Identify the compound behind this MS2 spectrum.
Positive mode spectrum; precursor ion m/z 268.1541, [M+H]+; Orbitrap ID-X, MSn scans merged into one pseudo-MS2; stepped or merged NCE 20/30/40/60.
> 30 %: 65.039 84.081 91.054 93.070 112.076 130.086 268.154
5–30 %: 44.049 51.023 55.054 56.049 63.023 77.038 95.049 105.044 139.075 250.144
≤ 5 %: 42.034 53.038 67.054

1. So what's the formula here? C14H21NO4
2. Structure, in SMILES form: O=C(O)C1CCCN(C(=O)C2CC23CCOCC3)C1
